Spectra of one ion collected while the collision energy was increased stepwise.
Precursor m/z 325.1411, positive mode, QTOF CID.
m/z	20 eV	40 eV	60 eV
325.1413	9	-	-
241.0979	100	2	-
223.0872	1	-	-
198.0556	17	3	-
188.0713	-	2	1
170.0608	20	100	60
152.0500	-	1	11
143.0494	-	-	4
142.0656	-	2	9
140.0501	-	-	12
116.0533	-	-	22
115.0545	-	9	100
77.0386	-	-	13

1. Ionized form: [M+H]+
2. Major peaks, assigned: 241.0979 C14H13N2O2+, 198.0556 C12H8NO2+, 170.0608 C11H8NO+, 152.0500 C11H6N+, 140.0501 C10H6N+, 77.0386 C6H5+
3. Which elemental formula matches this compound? C16H16N6O2
4. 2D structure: n1ccc(Oc2ccccc2)cc1C(=O)NC(C)c1nnnn1C
5. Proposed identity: N-[1-(1-methyl-1H-1,2,3,4-tetrazol-5-yl)ethyl]-4-phenoxypyridine-2-carboxamide
